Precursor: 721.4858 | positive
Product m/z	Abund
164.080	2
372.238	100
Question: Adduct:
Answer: [2M+Na]+
Question: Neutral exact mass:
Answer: 349.2478
Question: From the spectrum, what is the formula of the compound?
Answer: C18H31N5O2
Question: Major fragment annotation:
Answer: 372.238 C18H31N5NaO2+
Question: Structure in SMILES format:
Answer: CCc1noc(CN(C)C(=O)NC2CCN(CC3CCCC3)CC2)n1
Question: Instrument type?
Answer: Bruker timsTOF Pro 2
Question: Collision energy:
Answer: stepped 20/40/60 eV
Question: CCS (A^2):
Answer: 281.1
